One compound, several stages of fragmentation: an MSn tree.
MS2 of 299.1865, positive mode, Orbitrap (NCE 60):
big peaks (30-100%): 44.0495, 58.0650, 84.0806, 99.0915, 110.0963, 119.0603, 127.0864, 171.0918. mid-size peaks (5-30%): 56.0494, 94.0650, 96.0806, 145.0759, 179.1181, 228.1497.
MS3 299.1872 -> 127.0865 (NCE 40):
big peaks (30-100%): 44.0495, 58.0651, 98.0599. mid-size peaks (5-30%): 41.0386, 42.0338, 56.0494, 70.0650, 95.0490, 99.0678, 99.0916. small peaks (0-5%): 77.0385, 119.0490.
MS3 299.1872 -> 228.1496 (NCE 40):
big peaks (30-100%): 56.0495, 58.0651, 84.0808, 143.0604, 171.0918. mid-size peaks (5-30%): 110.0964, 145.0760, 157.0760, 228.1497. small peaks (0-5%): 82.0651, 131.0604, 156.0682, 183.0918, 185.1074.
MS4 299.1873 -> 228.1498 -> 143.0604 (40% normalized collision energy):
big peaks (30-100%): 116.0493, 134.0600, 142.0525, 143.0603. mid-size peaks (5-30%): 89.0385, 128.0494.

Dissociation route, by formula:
C17H23N4O+ -(C11H12N2)-> C6H11N2O+
C17H23N4O+ -(C3H5NO)-> C14H18N3+ -(C5H11N)-> C9H7N2+
Name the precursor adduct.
[M+H]+
Anyone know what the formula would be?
C17H22N4O
Best-matching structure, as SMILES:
CN1CCC(N2CCC(c3c[nH]c4ncccc34)CC2)C1=O
